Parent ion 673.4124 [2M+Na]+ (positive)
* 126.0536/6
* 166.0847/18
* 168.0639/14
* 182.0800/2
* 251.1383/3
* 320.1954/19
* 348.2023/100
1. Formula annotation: C15H27N5O3
2. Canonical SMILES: CN(C)C(=O)COCC1CN(Cc2cnnn2C)CC(C)(C)O1
3. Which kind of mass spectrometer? Bruker timsTOF Pro 2
4. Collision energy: 60 eV
5. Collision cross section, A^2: 252.1
